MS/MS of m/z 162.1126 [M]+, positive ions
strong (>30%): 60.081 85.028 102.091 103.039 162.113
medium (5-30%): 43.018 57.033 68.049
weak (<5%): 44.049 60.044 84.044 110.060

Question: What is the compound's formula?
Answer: C7H16NO3+
Question: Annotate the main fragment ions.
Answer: 103.039 C4H7O3+, 85.028 C4H5O2+, 60.081 C3H10N+
Question: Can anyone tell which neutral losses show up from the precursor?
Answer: C3H9N (trimethylamine) to 103.039
Question: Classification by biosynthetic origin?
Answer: Fatty acids; Fatty esters; Fatty acyl carnitines
Question: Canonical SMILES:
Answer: C[N+](C)(C)CC(O)CC(=O)O
Question: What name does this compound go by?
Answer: L-carnitine
Question: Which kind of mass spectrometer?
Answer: Orbitrap ID-X
Question: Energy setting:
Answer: NCE 30
